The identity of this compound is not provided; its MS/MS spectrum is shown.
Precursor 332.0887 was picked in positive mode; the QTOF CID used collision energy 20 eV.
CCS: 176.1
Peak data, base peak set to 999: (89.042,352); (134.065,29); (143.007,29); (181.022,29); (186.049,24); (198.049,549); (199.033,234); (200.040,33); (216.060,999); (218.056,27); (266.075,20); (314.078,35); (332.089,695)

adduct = [M+H]+
neutral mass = 331.0809
precursor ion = C15H20ClFNO2S+
fragments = 314.078 C15H18ClFNOS+, 216.060 C10H12ClFNO+, 199.033 C10H9ClFO+, 198.049 C10H10ClFN+, 89.042 C4H9S+
neutral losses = H2O (water) to 314.078
formula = C15H19ClFNO2S
rdbe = 6
groups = amide; thioether; benzene ring; aryl fluoride; aryl chloride
smiles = CCC(SC)C(=O)NC1CCOC1c1ccc(Cl)c(F)c1
name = rac-N-[(2R,3S)-2-(4-chloro-3-fluorophenyl)oxolan-3-yl]-2-(methylsulfanyl)butanamide
